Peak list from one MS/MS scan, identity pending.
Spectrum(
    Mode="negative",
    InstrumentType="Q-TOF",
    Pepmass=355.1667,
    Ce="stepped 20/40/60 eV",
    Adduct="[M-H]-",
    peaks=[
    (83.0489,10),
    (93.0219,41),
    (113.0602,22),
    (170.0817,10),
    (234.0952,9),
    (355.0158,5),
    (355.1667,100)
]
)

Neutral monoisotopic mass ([M-H]-): 355.1667 + 1.0073 = 356.1740 Da
Candidates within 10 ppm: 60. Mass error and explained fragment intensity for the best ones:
C13H24N8O2S -0.9 ppm, 100%
C20H24N2O4 +1.0 ppm, 100%
C10H22F2N8O4 +2.2 ppm, 100%
C17H25FN2O5 -2.2 ppm, 100%
C15H25ClN6O2 +3.4 ppm, 100%
Parsimony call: C20H24N2O4 (+1.0 ppm, RDBE 10) beats C13H24N8O2S, which covers the fragments equally but needs more heteroatom kinds.
Working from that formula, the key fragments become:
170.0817 C8H12NO3-, loss of C12H11NO
113.0602 C6H9O2-, loss of C14H14N2O2
93.0219 C5H3NO-, loss of C15H20NO3
83.0489 C5H7O-, loss of C15H16N2O3
The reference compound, O=C(NCC1(CO)CCOCC1)c1ccnc(OCc2ccccc2)c1, has the formula C20H24N2O4.
